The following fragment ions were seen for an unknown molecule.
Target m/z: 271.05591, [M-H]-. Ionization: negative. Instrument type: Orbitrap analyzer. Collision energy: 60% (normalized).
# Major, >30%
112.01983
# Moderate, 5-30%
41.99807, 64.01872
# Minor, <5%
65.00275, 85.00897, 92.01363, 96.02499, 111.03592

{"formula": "C11H13FN2O3S", "smiles": "O=C(NS(=O)(=O)c1ccc(F)cn1)C1CCCC1"}
